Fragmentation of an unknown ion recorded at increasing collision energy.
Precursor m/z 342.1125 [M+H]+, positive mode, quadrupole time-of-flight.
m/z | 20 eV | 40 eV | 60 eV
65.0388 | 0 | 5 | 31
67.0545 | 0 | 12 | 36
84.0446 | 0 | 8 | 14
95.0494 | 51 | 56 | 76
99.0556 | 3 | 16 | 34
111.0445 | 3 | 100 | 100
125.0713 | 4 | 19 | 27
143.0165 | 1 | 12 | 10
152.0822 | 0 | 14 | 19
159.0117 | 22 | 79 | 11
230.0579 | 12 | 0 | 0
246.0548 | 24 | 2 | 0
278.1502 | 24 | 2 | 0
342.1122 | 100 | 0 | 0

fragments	246.0548 C8H12N3O4S+; 230.0579 C8H12N3O3S+; 159.0117 C6H7O3S+; 152.0822 C7H10N3O+; 143.0165 C6H7O2S+; 125.0713 C6H9N2O+; 99.0556 C4H7N2O+; 95.0494 C6H7O+
formula	C14H19N3O5S
name	4-[(2,5-dimethylfuran-3-yl)sulfonyl]-2-(5-ethyl-1,3,4-oxadiazol-2-yl)morpholine
smiles	CCc1nnc(C2CN(S(=O)(=O)c3cc(C)oc3C)CCO2)o1
